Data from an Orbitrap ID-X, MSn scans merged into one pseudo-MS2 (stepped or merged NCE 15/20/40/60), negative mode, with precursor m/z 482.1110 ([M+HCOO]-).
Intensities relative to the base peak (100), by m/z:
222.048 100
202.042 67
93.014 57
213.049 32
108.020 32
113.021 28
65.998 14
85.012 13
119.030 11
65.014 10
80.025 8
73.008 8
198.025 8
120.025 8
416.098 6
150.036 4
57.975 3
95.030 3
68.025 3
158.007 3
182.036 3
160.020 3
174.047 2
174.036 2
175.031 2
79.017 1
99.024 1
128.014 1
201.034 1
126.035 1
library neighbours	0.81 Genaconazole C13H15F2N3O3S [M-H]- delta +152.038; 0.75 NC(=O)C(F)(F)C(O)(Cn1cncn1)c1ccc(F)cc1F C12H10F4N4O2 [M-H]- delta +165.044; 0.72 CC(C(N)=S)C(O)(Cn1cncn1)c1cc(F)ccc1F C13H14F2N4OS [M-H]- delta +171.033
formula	C22H17F2N5OS
groups	alcohol, nitrile, benzene ring, thiazole, aryl fluoride
smiles	CC(c1nc(-c2ccc(C#N)cc2)cs1)C(O)(Cn1cncn1)c1ccc(F)cc1F
name	Ravuconazole
